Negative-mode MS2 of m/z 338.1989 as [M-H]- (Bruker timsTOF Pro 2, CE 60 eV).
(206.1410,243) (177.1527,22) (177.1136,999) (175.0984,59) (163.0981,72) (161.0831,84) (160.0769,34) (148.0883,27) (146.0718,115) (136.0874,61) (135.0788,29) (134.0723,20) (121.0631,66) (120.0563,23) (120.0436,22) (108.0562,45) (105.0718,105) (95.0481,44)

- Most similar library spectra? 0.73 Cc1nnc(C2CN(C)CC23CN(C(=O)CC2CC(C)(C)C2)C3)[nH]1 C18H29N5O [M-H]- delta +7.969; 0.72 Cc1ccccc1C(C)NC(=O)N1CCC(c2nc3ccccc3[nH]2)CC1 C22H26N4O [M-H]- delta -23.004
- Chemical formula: C19H25N5O
- Looking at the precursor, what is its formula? C19H24N5O-
- Assigned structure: Cc1nnc(C2CN(C)CC23CN(C(=O)Cc2ccccc2C)C3)[nH]1
